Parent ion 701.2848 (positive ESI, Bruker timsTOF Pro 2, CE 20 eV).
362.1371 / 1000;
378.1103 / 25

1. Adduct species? [2M+Na]+
2. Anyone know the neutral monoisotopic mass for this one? 339.1471
3. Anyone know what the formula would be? C20H21NO4
